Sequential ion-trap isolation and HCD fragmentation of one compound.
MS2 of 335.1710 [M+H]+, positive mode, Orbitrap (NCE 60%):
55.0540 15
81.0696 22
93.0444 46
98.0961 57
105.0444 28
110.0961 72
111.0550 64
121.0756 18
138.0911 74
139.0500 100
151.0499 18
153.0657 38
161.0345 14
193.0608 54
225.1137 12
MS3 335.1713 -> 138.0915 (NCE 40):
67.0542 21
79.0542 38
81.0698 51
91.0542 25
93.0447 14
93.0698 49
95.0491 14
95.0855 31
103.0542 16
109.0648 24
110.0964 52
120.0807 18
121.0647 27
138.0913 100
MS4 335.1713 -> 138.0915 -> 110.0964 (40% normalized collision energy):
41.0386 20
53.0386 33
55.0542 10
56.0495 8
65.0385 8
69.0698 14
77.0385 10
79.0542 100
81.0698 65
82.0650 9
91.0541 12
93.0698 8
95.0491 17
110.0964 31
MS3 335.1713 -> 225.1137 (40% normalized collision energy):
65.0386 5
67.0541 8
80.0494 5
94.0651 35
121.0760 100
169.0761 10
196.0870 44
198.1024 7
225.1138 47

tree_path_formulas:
C16H23N4O4+ -(C8H11N3O3)-> C8H12NO+ -(CO)-> C7H12N+
C16H23N4O4+ -(C3H10O4)-> C13H13N4+
formula: C16H22N4O4
smiles: COC(=O)c1cccc(NC(=O)CNC2(C(N)=O)CCCCC2)n1
